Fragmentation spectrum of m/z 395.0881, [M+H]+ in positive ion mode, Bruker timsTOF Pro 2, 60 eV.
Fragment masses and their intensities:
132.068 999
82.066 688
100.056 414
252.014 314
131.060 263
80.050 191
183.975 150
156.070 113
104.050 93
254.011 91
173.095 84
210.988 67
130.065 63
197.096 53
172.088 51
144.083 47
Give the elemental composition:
C17H20BrFN4O
Report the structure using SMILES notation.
Cc1cc(NC(=O)CC2CCNCC2F)n(-c2cccc(Br)c2)n1
